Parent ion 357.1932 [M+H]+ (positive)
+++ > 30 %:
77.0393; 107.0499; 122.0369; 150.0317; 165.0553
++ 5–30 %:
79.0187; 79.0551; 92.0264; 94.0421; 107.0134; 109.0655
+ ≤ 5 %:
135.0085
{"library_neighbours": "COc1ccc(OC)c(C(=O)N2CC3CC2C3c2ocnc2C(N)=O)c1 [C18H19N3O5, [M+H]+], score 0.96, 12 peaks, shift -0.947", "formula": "C19H24N4O3", "precursor_ion": "C19H25N4O3+", "diagnostic_ions": "77.0393 = phenyl", "smiles": "COc1ccc(OC)c(C(=O)N2CCCC(c3nnc4n3CCC4)C2)c1", "instrument": "Bruker timsTOF Pro 2", "collision_energy": "60 eV", "ccs": "186.1"}
